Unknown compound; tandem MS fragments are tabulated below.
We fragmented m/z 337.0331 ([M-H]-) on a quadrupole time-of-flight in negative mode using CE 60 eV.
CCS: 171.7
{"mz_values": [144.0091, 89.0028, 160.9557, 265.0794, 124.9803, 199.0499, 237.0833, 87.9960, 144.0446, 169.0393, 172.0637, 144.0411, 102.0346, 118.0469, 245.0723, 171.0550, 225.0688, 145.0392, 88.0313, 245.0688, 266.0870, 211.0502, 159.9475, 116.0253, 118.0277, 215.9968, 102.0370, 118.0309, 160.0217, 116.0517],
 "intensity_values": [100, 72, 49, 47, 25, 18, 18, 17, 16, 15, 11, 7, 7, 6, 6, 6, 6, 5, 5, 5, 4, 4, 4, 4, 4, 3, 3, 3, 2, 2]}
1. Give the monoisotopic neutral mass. 338.0400
2. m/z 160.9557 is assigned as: C6H3Cl2O-
3. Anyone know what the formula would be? C13H14Cl2F2N2O2
4. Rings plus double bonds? 6
5. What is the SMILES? O=C(c1c(O)cc(Cl)cc1Cl)N1CCN(CC(F)F)CC1
